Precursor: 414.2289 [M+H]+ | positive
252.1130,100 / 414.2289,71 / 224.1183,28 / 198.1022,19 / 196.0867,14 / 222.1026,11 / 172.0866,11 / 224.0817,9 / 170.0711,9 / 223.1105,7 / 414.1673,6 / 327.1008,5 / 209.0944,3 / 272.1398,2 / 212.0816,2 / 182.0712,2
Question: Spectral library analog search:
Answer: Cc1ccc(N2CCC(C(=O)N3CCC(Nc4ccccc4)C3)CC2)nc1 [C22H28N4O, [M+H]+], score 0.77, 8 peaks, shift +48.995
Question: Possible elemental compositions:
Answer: C25H27N5O (+0.2 ppm), C17H31N7O3S (+1.7 ppm), C15H33FN5O5P (+3.1 ppm), C19H37F2NO2S2 (-4.2 ppm), C13H31N7O8 (-4.3 ppm); 34 CHNOPSFCl formulas within 5 ppm
Question: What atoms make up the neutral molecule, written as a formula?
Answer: C25H27N5O
Question: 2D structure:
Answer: O=C(c1cccc(-c2nccnc2N2CCCC2)c1)N1CCN(c2ccccc2)CC1
Question: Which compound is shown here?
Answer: 2-[3-(4-PHENYLPIPERAZINE-1-CARBONYL)PHENYL]-3-(PYRROLIDIN-1-YL)PYRAZINE
Question: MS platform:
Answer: Orbitrap ID-X
Question: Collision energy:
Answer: merged NCE 20/30/60
